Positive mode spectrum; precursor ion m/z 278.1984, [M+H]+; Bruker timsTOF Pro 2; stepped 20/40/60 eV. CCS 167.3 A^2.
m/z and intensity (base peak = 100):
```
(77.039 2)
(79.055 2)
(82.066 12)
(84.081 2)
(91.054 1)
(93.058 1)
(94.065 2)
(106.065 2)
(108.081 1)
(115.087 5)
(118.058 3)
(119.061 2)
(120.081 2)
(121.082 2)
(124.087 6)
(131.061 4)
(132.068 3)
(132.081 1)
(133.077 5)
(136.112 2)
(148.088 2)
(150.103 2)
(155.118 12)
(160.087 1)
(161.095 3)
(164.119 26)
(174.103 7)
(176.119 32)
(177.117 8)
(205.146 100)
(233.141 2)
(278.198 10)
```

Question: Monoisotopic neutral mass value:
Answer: 277.1903
Question: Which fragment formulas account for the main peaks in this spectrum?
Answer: 205.146 C11H17N4+, 176.119 C10H14N3+, 164.119 C9H14N3+, 155.118 C8H15N2O+, 82.066 C5H8N+
Question: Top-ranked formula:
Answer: C14H23N5O
Question: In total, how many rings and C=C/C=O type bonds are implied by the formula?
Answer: 6
Question: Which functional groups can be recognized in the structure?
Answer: amide; tertiary amine; aniline nitrogen; pyrrolidine
Question: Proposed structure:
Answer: CCNC(=O)CN1CCCC1c1ccc(N(C)C)nn1
